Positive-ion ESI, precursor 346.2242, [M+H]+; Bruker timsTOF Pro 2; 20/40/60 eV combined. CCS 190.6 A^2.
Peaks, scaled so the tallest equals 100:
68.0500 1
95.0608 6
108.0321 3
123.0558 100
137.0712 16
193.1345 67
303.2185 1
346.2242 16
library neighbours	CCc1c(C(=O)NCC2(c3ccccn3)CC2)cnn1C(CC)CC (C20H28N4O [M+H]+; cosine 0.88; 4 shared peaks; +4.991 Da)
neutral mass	345.2165
formula	C18H27N5O2
smiles	CCc1c(C(=O)NCc2cc3n(n2)CCCO3)cnn1C(CC)CC
